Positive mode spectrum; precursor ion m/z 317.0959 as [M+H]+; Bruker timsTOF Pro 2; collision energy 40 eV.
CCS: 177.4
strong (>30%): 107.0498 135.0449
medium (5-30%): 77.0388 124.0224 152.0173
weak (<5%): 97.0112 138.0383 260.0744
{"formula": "C16H16N2O3S", "groups": "carboxylic acid, amide, benzene ring, thiazole", "smiles": "CN(Cc1ccc(C(=O)O)cc1)C(=O)c1csc(C2CC2)n1"}
